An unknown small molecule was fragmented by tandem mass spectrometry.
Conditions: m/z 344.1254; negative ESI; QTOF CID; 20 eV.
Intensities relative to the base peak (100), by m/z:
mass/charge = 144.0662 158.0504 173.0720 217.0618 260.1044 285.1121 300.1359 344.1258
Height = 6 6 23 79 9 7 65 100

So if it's [M-H]-, the molecule itself is 344.1254 + 1.0073 = 345.1327 Da.
Within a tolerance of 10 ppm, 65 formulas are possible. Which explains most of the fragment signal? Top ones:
C17H19N3O5 +0.6 ppm, 100%
C10H19N9O3S -1.4 ppm, 100%
C11H20N7O4P +3.6 ppm, 100%
Equal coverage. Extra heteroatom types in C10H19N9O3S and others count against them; C17H19N3O5 stands (+0.6 ppm, RDBE 10).
Given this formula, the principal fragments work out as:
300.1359 C16H18N3O3-, loss of carbon dioxide (CO2)
260.1044 C13H14N3O3-, loss of C4H4O2
173.0720 C10H9N2O-, loss of C7H9NO4
158.0504 C9H6N2O-, loss of C8H12NO4
144.0662 C6H10NO3-, loss of C11H8N2O2
Explained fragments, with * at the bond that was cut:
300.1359 *CC1CN(C(=O)c2c[nH]nc2-c2ccc(OC)cc2)CCO1
260.1044 *OCCN(*)C(=O)c1c[nH]nc1-c1ccc(OC)cc1
173.0720 *c1c[nH]nc1-c1ccc(OC)cc1
158.0504 *Oc1ccc(-c2n[nH]cc2*)cc1
Verdict: COc1ccc(-c2n[nH]cc2C(=O)N2CCOC(CC(=O)O)C2)cc1 (formula C17H19N3O5).
Record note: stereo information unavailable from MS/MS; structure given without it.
